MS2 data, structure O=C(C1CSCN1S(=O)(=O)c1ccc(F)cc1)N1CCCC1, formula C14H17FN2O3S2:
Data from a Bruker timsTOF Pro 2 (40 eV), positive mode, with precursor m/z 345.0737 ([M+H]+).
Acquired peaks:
158.992 100
95.030 96
84.081 31
86.006 22
87.014 16
185.075 13
72.081 10
158.064 10
126.092 10
123.036 8
130.069 6
160.989 6
246.006 4
142.997 4
70.065 4
75.023 3
98.061 3
124.076 3
161.007 3
CCS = 171.3
